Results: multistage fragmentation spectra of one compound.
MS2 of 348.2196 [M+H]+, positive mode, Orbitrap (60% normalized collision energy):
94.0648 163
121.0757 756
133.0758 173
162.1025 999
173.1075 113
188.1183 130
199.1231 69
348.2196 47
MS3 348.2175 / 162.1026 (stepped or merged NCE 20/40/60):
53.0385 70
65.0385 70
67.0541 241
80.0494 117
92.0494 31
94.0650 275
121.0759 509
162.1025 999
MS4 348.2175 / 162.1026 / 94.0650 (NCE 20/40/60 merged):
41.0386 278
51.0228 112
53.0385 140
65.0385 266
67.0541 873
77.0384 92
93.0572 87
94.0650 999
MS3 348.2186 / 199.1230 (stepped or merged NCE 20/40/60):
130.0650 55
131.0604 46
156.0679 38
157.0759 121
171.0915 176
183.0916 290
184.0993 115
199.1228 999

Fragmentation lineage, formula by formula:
C21H26N5+, minus C12H14N2 gives C9H12N3+
C21H26N5+, minus C8H11N3 gives C13H15N2+
1. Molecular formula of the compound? C21H25N5
2. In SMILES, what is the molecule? Cc1nc2c(c(N3CC(n4c(C(C)C)nc5ccccc54)C3)n1)CCC2
